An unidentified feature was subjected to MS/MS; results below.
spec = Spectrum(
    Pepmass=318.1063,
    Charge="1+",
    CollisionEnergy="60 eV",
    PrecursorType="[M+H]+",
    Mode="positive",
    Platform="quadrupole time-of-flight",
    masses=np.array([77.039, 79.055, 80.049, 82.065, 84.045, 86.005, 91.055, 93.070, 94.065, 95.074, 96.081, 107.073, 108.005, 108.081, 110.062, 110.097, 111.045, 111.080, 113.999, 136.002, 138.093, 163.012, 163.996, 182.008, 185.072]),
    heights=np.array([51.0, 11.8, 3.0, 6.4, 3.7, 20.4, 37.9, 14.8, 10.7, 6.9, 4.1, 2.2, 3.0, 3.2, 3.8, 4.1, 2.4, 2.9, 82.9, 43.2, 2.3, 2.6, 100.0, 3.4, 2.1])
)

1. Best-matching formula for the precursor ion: C13H15F3N3O3+
2. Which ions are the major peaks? 163.996 C5HF3NO2+; 136.002 C4HF3NO+; 110.097 C7H12N+; 96.081 C6H10N+; 95.074 C6H9N+; 94.065 C6H8N+; 82.065 C5H8N+; 79.055 C6H7+
3. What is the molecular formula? C13H14F3N3O3
4. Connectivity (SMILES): O=C1CCC(NC(=O)c2ncoc2C(F)(F)F)C(C2CC2)N1
